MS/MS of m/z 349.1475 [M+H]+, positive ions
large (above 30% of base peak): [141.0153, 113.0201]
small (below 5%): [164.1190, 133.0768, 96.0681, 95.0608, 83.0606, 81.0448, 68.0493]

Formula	C17H18F2N4O2
Precursor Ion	C17H19F2N4O2+
Fragments	141.0153 C7H3F2O+, 113.0201 C6H3F2+, 95.0608 C5H7N2+
Name	rac-2,6-difluoro-N-[(2R,3R)-1-methyl-2-(1-methyl-1H-pyrazol-5-yl)-6-oxopiperidin-3-yl]benzamide
Smiles	CN1C(=O)CCC(NC(=O)c2c(F)cccc2F)C1c1ccnn1C
Instrument	Bruker timsTOF Pro 2
Collision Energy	60 eV
Ccs	178.1
